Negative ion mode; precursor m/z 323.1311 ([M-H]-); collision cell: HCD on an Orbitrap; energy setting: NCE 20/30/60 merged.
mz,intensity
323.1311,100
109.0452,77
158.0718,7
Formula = C18H17FN4O
Fragments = 158.0718 C9H8N3-, 109.0452 C7H6F-
Groups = amide, benzene ring, pyridine, pyrazole, aryl fluoride
Smiles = Cn1nc(-c2ccccn2)cc1CNC(=O)Cc1ccc(F)cc1
